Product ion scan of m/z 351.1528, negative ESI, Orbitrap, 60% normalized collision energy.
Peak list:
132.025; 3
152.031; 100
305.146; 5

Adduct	[M+HCOO]-
Candidate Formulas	C9H22ClF3N6 (-0.2 ppm), C17H20F2N2O (+0.7 ppm), C7H18F4N8O (+2.0 ppm), C14H27ClN2OS (+4.4 ppm), C12H20F6N2 (+5.0 ppm); 13 CHNOPSFCl formulas within 5 ppm
Formula	C17H20F2N2O
Smiles	C1(C)(C)CCC(NC(=O)c2cc3c(F)cc(F)cc3[nH]2)CC1
